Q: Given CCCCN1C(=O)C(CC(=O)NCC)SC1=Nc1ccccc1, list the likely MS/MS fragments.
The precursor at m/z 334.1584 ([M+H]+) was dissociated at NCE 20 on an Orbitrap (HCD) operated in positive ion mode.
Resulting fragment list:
**large [> 30 %]** 334.158
**medium [5–30 %]** 209.111 289.100
**small [≤ 5 %]** 94.065 126.055 160.042 261.105
